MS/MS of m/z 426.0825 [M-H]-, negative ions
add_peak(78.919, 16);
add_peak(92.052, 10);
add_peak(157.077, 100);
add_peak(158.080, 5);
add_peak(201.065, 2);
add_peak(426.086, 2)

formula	C21H22BrN3O2
diagnostic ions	78.919 = bromide
groups	amide; alcohol; benzene ring; pyrazole; aryl bromide
smiles	Cc1c(C(=O)NC(c2ccc(Br)cc2)C(C)CO)cnn1-c1ccccc1
instrument	Bruker timsTOF Pro 2
collision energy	40 eV
ccs	211.4
